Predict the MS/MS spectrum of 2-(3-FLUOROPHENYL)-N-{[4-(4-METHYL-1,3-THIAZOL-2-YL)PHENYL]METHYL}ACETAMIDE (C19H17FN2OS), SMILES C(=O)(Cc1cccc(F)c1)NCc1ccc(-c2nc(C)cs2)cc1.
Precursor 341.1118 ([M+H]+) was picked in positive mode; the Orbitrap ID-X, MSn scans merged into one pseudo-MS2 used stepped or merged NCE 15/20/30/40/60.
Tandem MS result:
44.979 29
70.995 280
72.003 129
73.010 22
89.038 28
109.044 39
116.049 77
144.081 34
176.053 93
187.045 78
188.053 999
189.060 44
341.112 860
